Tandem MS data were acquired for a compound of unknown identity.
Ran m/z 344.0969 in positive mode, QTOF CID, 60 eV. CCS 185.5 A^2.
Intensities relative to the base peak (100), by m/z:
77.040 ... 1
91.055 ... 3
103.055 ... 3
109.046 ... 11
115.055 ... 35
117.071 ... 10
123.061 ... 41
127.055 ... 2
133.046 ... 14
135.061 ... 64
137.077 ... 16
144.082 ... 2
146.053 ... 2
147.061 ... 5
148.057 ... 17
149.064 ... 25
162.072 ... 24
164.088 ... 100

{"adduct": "[M+H]+", "formula": "C18H15ClFN3O", "smiles": "Fc1ccc2c(c1)CN(Cc1nc(-c3cccc(Cl)c3)no1)CC2"}
